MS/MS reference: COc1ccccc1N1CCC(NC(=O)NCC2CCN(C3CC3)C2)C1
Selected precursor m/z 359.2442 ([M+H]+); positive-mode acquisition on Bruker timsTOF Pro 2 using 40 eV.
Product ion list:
167.119:100 = C9H15N2O+; 219.113:66 = C12H15N2O2+; 176.107:36 = C11H14NO+; 191.081:10 = C10H11N2O2+; 125.072:9 = C6H9N2O+; 122.097:7 = C8H12N+;
193.134:7 = C11H17N2O+; 161.084:6; 174.092:5 = C11H12NO+; 136.075:3 = C8H10NO+; 124.113:3 = C8H14N+; 160.075:2 = C10H10NO+
